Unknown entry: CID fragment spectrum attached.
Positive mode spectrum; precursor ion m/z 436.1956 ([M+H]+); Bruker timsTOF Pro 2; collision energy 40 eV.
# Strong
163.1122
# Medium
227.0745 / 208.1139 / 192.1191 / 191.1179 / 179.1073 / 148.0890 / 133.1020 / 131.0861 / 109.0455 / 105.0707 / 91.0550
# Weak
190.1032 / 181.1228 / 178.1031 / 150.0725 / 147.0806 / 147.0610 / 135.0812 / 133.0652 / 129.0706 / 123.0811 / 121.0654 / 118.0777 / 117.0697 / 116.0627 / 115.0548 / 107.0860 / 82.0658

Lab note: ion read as [M+H]+, so M = 436.1956 - 1.0073 = 435.1883 Da.
Mass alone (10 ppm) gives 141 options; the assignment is C23H30FNO4S, error +0.8 ppm, RDBE 9.
Proposed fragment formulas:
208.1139 C12H15FNO+, loss of C11H16O3S
192.1191 C12H15FN+, loss of C11H16O4S
163.1122 C11H15O+, loss of C12H16FNO3S
109.0455 C7H6F+, loss of C16H25NO4S; fluorobenzyl
Assigned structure COc1cc(C)c(S(=O)(=O)N2CCC(CO)(Cc3ccc(F)cc3)C2)cc1C(C)C; molecular formula C23H30FNO4S.
